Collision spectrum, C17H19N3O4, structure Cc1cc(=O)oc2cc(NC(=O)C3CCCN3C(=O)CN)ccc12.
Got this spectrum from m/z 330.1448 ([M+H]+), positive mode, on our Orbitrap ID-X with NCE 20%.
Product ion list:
(127.0865 1000)
(155.0815 383)
(70.0651 294)
(273.1234 126)
